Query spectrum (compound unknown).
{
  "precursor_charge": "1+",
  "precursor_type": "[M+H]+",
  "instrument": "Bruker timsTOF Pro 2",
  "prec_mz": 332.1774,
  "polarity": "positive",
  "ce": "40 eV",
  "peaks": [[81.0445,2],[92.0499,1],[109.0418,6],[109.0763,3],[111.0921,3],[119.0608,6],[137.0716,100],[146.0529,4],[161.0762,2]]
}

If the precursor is [M+H]+, then M = 332.1774 - 1.0073 = 331.1701 Da.
Entry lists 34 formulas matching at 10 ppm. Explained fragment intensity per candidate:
C11H22FN9S -0.5 ppm, 100%
C18H22FN3O2 +1.6 ppm, 100%
C18H25N3OS -5.2 ppm, 100%
The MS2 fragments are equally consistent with C18H22FN3O2 and with C11H22FN9S; C18H22FN3O2 is the formula (+1.6 ppm, RDBE 9).
With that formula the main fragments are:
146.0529 C10H7F+, loss of C8H16N3O2
119.0608 C7H7N2+, loss of C11H16FNO2
111.0921 C6H11N2+, loss of C12H12FNO2
The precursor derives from N-{[(2R,3S)-2-(4-fluorophenyl)oxolan-3-yl]methyl}-5-propyl-1H-pyrazole-4-carboxamide (C18H22FN3O2), SMILES CCCc1[nH]ncc1C(=O)NCC1CCOC1c1ccc(F)cc1.
This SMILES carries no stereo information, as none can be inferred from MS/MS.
